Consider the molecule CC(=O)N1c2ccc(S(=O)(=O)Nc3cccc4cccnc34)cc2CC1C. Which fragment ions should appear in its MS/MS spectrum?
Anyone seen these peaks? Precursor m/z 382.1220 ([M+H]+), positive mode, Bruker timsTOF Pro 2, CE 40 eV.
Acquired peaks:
above 30% of base peak	144.069 148.077 174.092
5-30%	117.059 132.082 143.061
below 5%	146.097 274.135
Collision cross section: 190.6
